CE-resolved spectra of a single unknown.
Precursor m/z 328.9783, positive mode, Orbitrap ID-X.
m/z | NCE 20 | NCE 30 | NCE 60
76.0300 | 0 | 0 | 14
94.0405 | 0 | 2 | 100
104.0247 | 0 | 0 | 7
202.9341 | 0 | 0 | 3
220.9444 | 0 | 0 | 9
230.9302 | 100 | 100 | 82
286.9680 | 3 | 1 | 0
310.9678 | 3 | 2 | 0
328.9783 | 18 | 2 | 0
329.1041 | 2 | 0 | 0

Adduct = [M+H]+
Fragments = 230.9302 C7H4IO+, 76.0300 C6H4+
Formula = C11H9IN2O2
Smiles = Cc1cc(NC(=O)c2ccccc2I)no1
